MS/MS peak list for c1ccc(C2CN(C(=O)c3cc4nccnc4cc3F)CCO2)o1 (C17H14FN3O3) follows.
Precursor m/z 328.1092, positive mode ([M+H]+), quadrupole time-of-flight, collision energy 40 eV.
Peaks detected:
strong (>30%): 175.031 [C9H4FN2O+]
medium (5-30%): 147.036 [C8H4FN2+]
weak (<5%): 120.025 122.060 [C7H8NO+] 173.051
CCS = 171.5
